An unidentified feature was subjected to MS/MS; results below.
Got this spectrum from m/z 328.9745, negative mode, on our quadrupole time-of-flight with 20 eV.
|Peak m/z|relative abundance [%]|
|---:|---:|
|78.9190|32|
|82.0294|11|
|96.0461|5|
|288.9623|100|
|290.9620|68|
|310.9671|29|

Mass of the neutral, [M-H]- basis: 328.9745 + 1.0073 = 329.9818 Da
Allowing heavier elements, C12H9BrF2N2O2 fits at +0.7 ppm (RDBE 8).
Proposed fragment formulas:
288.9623 C12H6BrN2O2-, loss of F2H2
82.0294 C4H4NO-, loss of C8H4BrF2NO
78.9190 Br-, loss of C12H8F2N2O2; bromide
Pretty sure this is Cc1cc(CC(=O)Nc2c(F)cc(Br)cc2F)no1 - formula checks out as C12H9BrF2N2O2.
